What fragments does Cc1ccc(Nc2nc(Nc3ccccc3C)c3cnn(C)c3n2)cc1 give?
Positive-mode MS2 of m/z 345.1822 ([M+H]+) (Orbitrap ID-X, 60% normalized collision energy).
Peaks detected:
|| m/z || 相対強度 ||
|| 91.054 || 100 ||
|| 97.063 || 42 ||
|| 106.065 || 42 ||
|| 108.081 || 37 ||
|| 116.050 || 82 ||
|| 194.097 || 42 ||
|| 211.098 || 28 ||
|| 212.106 || 44 ||
|| 213.114 || 99 ||
|| 238.109 || 74 ||
|| 328.156 || 34 ||
|| 345.182 || 45 ||
